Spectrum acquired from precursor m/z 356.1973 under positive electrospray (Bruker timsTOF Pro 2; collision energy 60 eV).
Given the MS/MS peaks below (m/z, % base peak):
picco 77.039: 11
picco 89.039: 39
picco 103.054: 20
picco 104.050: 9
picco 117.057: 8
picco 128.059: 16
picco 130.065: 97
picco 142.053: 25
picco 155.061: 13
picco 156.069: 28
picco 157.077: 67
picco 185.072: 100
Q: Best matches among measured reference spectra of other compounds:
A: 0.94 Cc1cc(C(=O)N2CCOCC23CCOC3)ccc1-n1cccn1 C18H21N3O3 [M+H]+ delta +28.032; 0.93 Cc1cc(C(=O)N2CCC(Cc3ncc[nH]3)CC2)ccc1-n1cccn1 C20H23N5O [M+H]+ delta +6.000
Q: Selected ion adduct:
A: [M+H]+
Q: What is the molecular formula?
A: C20H25N3O3
Q: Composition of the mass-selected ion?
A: C20H26N3O3+
Q: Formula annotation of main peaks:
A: 185.072 C11H9N2O+, 157.077 C10H9N2+, 156.069 C10H8N2+, 130.065 C9H8N+, 89.039 C7H5+
Q: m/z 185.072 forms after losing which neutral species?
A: C9H17NO2
Q: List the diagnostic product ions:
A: 77.039 = phenyl
Q: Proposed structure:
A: Cc1cc(C(=O)N2CCOC3(CCOCC3)CC2)ccc1-n1cccn1
